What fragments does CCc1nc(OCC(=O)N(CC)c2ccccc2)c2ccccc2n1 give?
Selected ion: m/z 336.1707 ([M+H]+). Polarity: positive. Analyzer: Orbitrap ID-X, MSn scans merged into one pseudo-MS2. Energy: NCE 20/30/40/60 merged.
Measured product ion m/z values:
56.0494:15[C3H6N+] 65.0385:18 68.0494:55[C4H6N+] 79.0541:22[C6H7+] 91.0541:16[C7H7+] 106.0649:67[C7H8N+] 120.0442:17[C7H6NO+] 130.0650:46[C9H8N+] 134.0599:16[C8H8NO+] 134.0962:67[C9H12N+] 160.0630:41[C9H8N2O+] 162.0912:52[C10H12NO+] 175.0865:75[C10H11N2O+] 187.0865:100[C11H11N2O+] 215.0815:35[C12H11N2O2+] 336.1704:56[C20H22N3O2+]
